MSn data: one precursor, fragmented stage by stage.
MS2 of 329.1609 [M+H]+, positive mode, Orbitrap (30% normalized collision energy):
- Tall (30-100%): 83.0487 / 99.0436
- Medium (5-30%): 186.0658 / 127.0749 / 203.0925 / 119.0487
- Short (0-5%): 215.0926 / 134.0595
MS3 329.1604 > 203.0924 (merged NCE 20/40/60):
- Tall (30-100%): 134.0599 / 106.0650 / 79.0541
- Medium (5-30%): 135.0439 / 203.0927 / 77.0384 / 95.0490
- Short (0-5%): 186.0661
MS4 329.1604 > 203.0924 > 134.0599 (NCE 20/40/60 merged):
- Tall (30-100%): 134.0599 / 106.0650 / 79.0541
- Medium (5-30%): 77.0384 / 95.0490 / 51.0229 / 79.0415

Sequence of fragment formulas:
C17H21N4O3+ -(C7H10O2)-> C10H11N4O+ -(C2H3N3)-> C8H8NO+
Q: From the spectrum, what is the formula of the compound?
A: C17H20N4O3
Q: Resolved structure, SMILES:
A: c1ncn(Cc2cccc(C(=O)N3CCC4(CC3)OCCO4)c2)n1
Q: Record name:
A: 8-{3-[(1H-1,2,4-TRIAZOL-1-YL)METHYL]BENZOYL}-1,4-DIOXA-8-AZASPIRO[4.5]DECANE
